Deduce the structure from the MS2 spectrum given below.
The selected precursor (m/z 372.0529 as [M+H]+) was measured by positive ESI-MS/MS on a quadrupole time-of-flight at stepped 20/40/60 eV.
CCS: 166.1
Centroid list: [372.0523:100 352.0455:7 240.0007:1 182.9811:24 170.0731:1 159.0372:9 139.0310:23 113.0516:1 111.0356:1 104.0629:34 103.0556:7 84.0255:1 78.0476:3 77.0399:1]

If [M+H]+ is correct, the neutral compound is 372.0529 - 1.0073 = 371.0456 Da.
Elemental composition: C15H16BrF2N3O, +3.1 ppm, RDBE 8.
MS2 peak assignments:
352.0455 C15H16BrFN3O+, loss of hydrogen fluoride (FH)
159.0372 C6H5F2N2O+, loss of C9H12BrN
139.0310 C6H4FN2O+, loss of C9H13BrFN
Product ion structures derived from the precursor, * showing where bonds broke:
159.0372 *C(=O)c1ccnn1CC(F)F
Taken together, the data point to N-[2-(3-bromophenyl)ethyl]-1-(2,2-difluoroethyl)-N-methyl-1H-pyrazole-5-carboxamide (C15H16BrF2N3O; CN(CCc1cccc(Br)c1)C(=O)c1ccnn1CC(F)F).
